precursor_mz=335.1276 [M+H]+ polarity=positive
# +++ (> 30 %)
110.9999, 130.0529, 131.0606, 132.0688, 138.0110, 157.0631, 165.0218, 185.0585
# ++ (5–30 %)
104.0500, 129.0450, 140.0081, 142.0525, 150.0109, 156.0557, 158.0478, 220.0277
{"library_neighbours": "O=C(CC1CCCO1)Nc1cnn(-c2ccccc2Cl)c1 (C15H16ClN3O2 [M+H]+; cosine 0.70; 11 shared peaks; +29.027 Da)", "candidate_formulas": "C16H19ClN4O2 (+2.0 ppm), C16H27ClOS2 (+3.4 ppm), C11H16F6N4O (-7.5 ppm); 74 CHNOPSFCl formulas within 10 ppm", "formula": "C16H19ClN4O2", "fragments": "220.0277 C10H7ClN3O+, 156.0557 C9H6N3+, 110.9999 C6H4Cl+", "rdbe": "9", "smiles": "O=C(Nc1cnn(-c2ccccc2Cl)c1)NC1CCC(O)CC1", "instrument": "Bruker timsTOF Pro 2", "collision_energy": "60 eV", "ccs": "188.6"}
